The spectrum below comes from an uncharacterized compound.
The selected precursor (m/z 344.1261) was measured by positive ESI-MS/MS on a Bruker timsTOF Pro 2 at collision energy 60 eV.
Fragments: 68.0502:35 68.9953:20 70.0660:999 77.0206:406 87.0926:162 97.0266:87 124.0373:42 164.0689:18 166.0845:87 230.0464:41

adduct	[M+H]+
formula	C12H20F3N3O3S
smiles	O=C(C1CCCN1S(=O)(=O)CCC(F)(F)F)N1CCNCC1
